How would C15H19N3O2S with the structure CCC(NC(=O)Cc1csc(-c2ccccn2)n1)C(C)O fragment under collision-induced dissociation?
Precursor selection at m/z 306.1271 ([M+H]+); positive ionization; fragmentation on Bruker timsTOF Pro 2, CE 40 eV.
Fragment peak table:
175.0328 / 100 "C9H7N2S+"
202.0437 / 20 "C10H8N3S+"
203.0301 / 17
86.0968 / 8 "C5H12N+"
105.0455 / 7
70.9956 / 3
